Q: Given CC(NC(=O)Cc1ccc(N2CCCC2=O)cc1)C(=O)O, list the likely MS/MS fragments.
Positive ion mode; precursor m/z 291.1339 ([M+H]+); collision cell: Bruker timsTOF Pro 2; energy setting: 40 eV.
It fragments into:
- STRONG (30-100%): 174.0919
- MEDIUM (5-30%): 202.0867,106.0662,131.0863
- WEAK (0-5%): 146.0972,118.0659,119.0735
